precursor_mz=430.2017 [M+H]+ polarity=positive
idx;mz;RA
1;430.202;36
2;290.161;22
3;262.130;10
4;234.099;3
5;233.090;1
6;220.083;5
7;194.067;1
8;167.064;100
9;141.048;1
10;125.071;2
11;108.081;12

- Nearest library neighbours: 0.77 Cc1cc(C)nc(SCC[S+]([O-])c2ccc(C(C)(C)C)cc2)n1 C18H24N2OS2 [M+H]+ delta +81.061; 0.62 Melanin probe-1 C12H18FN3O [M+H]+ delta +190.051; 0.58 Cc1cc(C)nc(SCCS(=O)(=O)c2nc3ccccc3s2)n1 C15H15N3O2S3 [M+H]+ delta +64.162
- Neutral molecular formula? C20H27N7O2S
- Interpreted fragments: 290.161 C14H20N5O2+, 262.130 C12H16N5O2+, 234.099 C10H12N5O2+, 220.083 C9H10N5O2+, 167.064 C8H11N2S+
- Structure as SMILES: Cc1cc(C)nc(SCCn2c(N3CCC(C)CC3)nc3c2c(=O)[nH]c(=O)n3C)n1
- Instrument: Orbitrap ID-X
- Which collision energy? NCE 20/30/60 merged
